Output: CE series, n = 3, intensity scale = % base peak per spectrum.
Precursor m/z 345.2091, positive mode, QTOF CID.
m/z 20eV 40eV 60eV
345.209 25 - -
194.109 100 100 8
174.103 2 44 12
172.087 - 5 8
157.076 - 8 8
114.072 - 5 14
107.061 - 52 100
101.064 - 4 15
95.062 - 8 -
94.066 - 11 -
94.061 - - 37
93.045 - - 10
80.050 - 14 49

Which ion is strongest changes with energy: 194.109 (C10H13FN3+) at the low end, 107.061 (C6H7N2+) at the high end.
What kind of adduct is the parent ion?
[M+H]+
What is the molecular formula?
C19H25FN4O
Which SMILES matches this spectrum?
CN(Cc1ccc(CO)cc1)CC1CC(F)CN1Cc1ncccn1
